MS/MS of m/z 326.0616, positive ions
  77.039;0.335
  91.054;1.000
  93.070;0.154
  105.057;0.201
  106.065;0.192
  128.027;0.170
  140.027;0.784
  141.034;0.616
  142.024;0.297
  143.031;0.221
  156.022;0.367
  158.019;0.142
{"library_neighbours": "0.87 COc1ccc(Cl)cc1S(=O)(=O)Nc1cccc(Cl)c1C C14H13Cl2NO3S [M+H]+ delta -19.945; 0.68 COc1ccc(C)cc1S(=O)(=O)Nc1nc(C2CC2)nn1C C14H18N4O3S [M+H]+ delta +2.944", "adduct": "[M+H]+", "formula": "C15H16ClNO3S", "fragments": "140.027 C7H7ClN+; 91.054 C7H7+; 77.039 C6H5+", "diagnostic_ions": "77.039 = phenyl", "groups": "methoxy, aniline nitrogen, sulfonamide, benzene ring, aryl chloride", "smiles": "COc1ccc(C)cc1S(=O)(=O)Nc1cccc(Cl)c1C", "name": "N-(3-chloro-2-methylphenyl)-2-methoxy-5-methylbenzene-1-sulfonamide", "instrument": "Bruker timsTOF Pro 2", "collision_energy": "40 eV", "ccs": "170.6"}
